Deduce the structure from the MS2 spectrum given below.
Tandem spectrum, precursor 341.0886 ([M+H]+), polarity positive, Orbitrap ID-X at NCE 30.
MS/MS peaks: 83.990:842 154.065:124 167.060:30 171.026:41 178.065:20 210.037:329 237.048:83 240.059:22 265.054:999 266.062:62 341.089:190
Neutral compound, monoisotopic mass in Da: 340.0816
Which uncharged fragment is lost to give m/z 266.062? C3H7S
Which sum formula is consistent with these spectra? C17H16N4S2
Annotation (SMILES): CCCSCc1nnc2sc(-c3cccc4ccccc34)nn12
